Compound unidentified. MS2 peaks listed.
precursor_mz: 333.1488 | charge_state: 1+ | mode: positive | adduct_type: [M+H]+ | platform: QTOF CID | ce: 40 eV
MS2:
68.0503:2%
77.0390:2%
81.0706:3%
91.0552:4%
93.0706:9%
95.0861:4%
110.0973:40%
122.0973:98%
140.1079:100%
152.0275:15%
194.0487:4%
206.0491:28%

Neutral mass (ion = [M+H]+): 333.1488 - 1.0073 = 332.1415 Da.
Elemental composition C17H21ClN4O (+3.4 ppm, RDBE 9), picked from 56 formulas within 10 ppm.
Interpreting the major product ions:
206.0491 C10H9ClN3+, loss of C7H13NO
140.1079 C8H14NO+, loss of C9H8ClN3
122.0973 C8H12N+, loss of C9H10ClN3O
110.0973 C7H12N+, loss of C10H10ClN3O
93.0706 C7H9+, loss of C10H13ClN4O
For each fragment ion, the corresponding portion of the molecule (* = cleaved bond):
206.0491 *Cc1nnc(-c2ccc(Cl)cc2)n1C
140.1079 *CN1CCC(O)(C2CC2)C1
122.0973 *CN1CCC(*)(C2CC2)C1
110.0973 *N1CCC(*)(C2CC2)C1
Identified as Cn1c(CN2CCC(O)(C3CC3)C2)nnc1-c1ccc(Cl)cc1 (molecular formula C17H21ClN4O).
